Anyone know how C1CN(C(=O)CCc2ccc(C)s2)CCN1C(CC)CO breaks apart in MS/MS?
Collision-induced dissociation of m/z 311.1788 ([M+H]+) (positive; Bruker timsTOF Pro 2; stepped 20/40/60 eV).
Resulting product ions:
- large (30-100%): 311.179, 111.027, 159.150
- medium (5-30%): 87.092, 268.137, 222.095
- small (0-5%): 116.107, 77.039, 141.139, 78.046, 196.079
